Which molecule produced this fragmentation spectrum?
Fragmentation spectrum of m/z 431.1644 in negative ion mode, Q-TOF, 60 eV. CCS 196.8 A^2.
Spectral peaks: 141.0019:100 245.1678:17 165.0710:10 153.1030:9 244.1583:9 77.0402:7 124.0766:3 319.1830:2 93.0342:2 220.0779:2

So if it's [M+HCOO]-, the molecule itself is 431.1644 - 44.9982 = 386.1662 Da.
10 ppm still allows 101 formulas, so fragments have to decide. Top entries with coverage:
C21H26N2O3S -0.6 ppm, 100%
C19H20F2N6O -1.2 ppm, 100%
C11H22ClF3N10 -2.0 ppm, 100%
C15H27N6O2PS +2.1 ppm, 100%
The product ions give C21H26N2O3S and C19H20F2N6O the same support; formula: C21H26N2O3S (-0.6 ppm, RDBE 10).
Sub-formulas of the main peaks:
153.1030 C8H13N2O-, loss of C14H14O4S
141.0019 C6H5O2S-, loss of C16H22N2O3
124.0766 C7H10NO-, loss of C15H17NO4S
77.0402 C6H5-, loss of C16H22N2O5S
The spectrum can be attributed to 1-(1-{3-[(benzenesulfonyl)methyl]benzoyl}-3-methylpiperidin-2-yl)methanamine, C21H26N2O3S, CC1CCCN(C(=O)c2cccc(CS(=O)(=O)c3ccccc3)c2)C1CN.
